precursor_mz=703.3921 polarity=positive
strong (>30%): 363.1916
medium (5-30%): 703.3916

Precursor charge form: [2M+Na]+
MolecularFormula: C18H24N6O
Degree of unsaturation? 10
Which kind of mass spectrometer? Bruker timsTOF Pro 2
CE: 20 eV
CCS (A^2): 282.9
